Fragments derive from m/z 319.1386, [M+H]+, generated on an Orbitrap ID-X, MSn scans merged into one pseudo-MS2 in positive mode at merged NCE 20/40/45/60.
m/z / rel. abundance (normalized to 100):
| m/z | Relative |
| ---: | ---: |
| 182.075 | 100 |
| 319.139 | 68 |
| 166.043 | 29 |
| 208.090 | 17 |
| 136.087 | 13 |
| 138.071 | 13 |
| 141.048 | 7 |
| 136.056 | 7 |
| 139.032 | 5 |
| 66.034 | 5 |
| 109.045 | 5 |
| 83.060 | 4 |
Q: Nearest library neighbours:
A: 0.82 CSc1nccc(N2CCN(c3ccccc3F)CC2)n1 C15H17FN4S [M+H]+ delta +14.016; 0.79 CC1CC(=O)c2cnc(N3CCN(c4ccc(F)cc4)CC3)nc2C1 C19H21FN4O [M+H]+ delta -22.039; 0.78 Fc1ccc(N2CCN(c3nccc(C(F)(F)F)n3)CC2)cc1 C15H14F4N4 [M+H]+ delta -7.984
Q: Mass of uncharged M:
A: 318.1314
Q: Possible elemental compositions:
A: C16H19FN4S (-0.4 ppm), C10H18F4N4O3 (-0.6 ppm), C14H21F2N2O2P (+1.4 ppm); 24 CHNOPSFCl formulas within 5 ppm
Q: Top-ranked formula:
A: C16H19FN4S
Q: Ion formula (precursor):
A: C16H20FN4S+
Q: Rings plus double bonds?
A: 9
Q: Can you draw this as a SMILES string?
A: CSc1ncc(C)c(N2CCN(c3ccc(F)cc3)CC2)n1
